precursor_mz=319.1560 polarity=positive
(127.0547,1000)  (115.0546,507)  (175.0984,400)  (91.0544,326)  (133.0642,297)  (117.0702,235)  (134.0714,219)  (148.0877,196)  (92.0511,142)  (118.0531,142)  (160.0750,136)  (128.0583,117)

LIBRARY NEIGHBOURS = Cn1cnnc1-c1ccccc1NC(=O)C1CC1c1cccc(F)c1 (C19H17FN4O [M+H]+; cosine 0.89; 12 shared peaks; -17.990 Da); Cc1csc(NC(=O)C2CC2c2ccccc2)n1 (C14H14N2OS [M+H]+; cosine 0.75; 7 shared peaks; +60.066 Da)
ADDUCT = [M+H]+
FORMULA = C19H18N4O
PRECURSOR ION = C19H19N4O+
DIAGNOSTIC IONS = 91.0544 = benzyl/tropylium
SMILES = Cn1cnnc1-c1ccccc1NC(=O)C1CC1c1ccccc1
NAME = N-[2-(4-methyl-4H-1,2,4-triazol-3-yl)phenyl]-2-phenylcyclopropane-1-carboxamide
INSTRUMENT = Bruker timsTOF Pro 2
COLLISION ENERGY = 60 eV
CCS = 180.3
